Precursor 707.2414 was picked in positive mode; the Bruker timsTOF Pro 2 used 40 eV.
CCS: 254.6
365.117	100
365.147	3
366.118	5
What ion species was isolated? [2M+Na]+. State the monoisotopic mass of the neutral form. 342.1263. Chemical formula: C16H18N6OS. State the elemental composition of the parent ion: C32H36N12NaO2S2+. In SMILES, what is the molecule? Cc1csc(CNC(=O)N2CCN(c3cc(C#N)ccn3)CC2)n1.
